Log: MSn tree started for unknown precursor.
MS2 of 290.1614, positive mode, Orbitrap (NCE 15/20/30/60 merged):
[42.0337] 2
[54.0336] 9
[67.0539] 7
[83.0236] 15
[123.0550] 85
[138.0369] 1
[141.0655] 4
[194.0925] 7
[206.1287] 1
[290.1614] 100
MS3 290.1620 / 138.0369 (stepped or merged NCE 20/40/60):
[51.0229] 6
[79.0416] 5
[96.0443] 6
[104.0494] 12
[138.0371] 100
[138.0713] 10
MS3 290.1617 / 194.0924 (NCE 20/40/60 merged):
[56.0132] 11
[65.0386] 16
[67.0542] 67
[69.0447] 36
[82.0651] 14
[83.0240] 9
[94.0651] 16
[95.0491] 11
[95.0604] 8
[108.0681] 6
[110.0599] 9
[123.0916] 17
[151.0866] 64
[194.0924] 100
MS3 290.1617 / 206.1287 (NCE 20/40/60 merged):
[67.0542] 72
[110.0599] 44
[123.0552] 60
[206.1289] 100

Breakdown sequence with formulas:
C14H20N5O2+, minus C5H8N2 gives C9H12N3O2+
C14H20N5O2+, minus C3H4N2O gives C11H16N3O+
Determine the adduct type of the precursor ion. [M+H]+
Formula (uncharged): C14H19N5O2
Structure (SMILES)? Cc1cc(C(=O)N2CCC(c3nc(C)no3)CC2)n(C)n1
